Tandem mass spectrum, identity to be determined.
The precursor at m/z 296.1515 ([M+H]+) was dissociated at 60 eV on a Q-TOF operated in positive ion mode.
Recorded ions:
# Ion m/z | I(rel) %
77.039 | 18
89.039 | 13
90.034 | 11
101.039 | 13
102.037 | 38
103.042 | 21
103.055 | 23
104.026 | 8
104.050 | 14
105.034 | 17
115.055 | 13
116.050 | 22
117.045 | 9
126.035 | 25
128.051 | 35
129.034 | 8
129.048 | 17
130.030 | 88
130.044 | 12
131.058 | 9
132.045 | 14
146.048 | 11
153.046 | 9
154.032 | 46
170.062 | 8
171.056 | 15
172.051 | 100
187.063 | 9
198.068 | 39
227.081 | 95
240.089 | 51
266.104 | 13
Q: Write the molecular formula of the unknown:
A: C16H17N5O
Q: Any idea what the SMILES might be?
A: CC1(C)CCc2nnc(-c3n[nH]c(=O)c4ccccc34)n2C1
Q: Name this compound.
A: 4-{6,6-dimethyl-5H,6H,7H,8H-[1,2,4]triazolo[4,3-a]pyridin-3-yl}-1,2-dihydrophthalazin-1-one
